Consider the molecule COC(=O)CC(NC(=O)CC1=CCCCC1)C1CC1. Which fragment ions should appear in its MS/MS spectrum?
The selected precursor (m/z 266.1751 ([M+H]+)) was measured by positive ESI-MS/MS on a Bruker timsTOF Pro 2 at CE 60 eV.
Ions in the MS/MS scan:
67.0555/0.07 "C5H7+"
77.0398/0.12 "C6H5+"
79.0557/0.30 "C6H7+"
81.0710/0.31 "C6H9+"
85.0661/1.00 "C5H9O+"
91.0549/0.11 "C7H7+"
93.0715/0.25 "C7H9+"
95.0503/0.05 "C6H7O+"
95.0863/0.79 "C7H11+"
98.0975/0.09 "C6H12N+"
